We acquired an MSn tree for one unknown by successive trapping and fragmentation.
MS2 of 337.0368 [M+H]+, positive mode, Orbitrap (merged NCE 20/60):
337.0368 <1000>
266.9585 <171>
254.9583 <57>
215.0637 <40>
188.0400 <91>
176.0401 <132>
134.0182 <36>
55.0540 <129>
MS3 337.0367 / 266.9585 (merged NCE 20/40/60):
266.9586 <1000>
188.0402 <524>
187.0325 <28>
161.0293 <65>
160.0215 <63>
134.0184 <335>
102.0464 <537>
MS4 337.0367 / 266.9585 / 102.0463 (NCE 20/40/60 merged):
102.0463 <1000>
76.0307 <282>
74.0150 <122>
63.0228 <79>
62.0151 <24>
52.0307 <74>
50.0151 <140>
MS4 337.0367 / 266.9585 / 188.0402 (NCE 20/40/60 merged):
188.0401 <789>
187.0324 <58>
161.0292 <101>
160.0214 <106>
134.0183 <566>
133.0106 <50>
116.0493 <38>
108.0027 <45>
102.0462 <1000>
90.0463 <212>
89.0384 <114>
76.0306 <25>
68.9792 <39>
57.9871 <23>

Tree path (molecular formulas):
C15H18BrN2S+, minus C5H10 gives C10H8BrN2S+, minus Br gives C10H8N2S+
FORMULA	C15H17BrN2S
NAME	1-[4-(4-bromophenyl)-1,3-thiazol-2-yl]azepane
SMILES	Brc1ccc(-c2csc(N3CCCCCC3)n2)cc1
